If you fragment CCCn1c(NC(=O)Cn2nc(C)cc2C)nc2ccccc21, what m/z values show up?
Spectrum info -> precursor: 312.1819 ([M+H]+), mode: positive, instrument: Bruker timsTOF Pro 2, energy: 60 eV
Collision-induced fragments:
67.0417	4
82.0653	28
92.0497	23
107.0608	4
109.0764	100
118.0534	6
119.0605	10
133.0640	6
134.0718	93
137.0710	5
146.0717	21
176.1183	6
